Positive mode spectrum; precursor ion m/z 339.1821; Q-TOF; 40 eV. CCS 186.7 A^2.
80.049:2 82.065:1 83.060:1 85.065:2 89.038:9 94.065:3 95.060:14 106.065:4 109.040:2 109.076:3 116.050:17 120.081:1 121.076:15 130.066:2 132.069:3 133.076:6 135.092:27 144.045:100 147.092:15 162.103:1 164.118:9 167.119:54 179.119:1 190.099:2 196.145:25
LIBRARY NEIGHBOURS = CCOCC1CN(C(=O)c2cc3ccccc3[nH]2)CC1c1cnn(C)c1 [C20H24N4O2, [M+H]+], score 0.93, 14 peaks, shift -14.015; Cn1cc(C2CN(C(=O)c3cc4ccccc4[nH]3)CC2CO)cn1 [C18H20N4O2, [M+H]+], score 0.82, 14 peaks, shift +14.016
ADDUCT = [M+H]+
NEUTRAL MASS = 338.1743
CANDIDATE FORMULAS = C19H22N4O2 (+1.6 ppm), C19H30OS2 (+3.0 ppm), C18H26O6 (+5.6 ppm); 38 CHNOPSFCl formulas within 10 ppm
FORMULA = C19H22N4O2
RDBE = 11
SMILES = COCC1CN(C(=O)c2cc3ccccc3[nH]2)CC1c1cnn(C)c1
